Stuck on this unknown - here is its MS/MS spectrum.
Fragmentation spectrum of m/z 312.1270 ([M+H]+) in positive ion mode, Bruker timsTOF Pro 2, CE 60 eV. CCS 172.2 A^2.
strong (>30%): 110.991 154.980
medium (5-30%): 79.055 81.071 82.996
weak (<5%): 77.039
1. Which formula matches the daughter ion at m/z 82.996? C4H3S+
2. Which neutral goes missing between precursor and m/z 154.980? C9H19NO
3. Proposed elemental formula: C15H21NO4S
4. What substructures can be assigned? carboxylic acid; amide; thiophene
5. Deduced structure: CCOC1CC(N(C)C(=O)c2ccc(C(=O)O)s2)C1(C)C
